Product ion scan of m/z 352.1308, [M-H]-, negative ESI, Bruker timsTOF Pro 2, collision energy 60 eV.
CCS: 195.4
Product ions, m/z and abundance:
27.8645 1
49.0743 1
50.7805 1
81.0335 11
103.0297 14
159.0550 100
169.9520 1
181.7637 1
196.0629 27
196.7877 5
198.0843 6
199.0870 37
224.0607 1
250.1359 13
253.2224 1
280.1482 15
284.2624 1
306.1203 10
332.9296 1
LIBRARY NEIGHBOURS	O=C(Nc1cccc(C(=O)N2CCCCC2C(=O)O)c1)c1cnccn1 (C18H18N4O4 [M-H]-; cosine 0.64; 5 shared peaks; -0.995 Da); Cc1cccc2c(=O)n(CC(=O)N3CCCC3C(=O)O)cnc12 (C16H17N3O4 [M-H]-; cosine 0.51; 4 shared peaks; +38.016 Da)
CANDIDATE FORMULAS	C10H21FN7O4P (+1.2 ppm), C19H19N3O4 (+1.5 ppm), C22H18F3N (-3.0 ppm), C15H23F3NO3P (+3.7 ppm); 66 CHNOPSFCl formulas within 10 ppm
FORMULA	C19H19N3O4
FRAGMENTS	280.1482 C17H18N3O-; 199.0870 C12H11N2O-; 159.0550 C9H7N2O-
SMILES	O=C(Nc1cccc(C(=O)N2CCCCC2C(=O)O)c1)c1ccccn1
